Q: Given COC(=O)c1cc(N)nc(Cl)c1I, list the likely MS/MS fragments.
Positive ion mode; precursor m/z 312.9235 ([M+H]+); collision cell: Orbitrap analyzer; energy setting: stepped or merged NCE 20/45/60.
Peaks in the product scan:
Tall (above 30% of base peak):
122.0473; 128.0134; 312.9236
Medium (5-30%):
160.0033; 248.9519
Short (below 5%):
52.0305; 67.0414; 79.0413; 93.0444; 101.0024; 121.0394; 127.0056
